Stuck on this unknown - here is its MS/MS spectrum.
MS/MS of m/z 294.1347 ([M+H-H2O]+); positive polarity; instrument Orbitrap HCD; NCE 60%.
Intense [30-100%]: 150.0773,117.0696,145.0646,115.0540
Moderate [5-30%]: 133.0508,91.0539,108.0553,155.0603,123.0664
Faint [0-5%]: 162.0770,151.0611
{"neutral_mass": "311.1382", "precursor_ion": "C16H16N5O+", "fragments": "150.0773 C6H8N5+; 145.0646 C10H9O+; 117.0696 C9H9+", "formula": "C16H17N5O2", "rdbe": "11", "groups": "alcohol, benzene ring, imidazole, pyrimidine", "smiles": "Cn1cnc2c(NCC3(O)CCOc4ccccc43)ncnc21"}
